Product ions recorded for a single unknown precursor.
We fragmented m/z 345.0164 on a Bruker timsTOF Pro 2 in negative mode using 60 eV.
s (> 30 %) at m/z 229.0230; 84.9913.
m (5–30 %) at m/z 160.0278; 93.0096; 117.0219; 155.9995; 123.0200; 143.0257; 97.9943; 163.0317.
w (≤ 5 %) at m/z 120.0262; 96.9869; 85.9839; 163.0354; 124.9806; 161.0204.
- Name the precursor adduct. [M-H]-
- Write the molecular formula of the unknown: C13H9F3N2O4S
- SMILES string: COC(=O)c1cnc(NC(=O)c2ccc(OC(F)(F)F)cc2)s1
